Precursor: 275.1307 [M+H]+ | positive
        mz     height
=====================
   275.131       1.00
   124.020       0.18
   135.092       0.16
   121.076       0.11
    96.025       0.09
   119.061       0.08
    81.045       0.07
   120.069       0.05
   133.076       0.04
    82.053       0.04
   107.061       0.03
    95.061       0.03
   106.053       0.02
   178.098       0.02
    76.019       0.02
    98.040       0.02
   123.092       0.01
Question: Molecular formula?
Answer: C14H15FN4O
Question: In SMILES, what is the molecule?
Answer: O=C(NCC1CCc2nccn2C1)c1ccncc1F
Question: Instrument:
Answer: Bruker timsTOF Pro 2
Question: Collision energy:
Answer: stepped 20/40/60 eV
Question: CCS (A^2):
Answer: 164.3
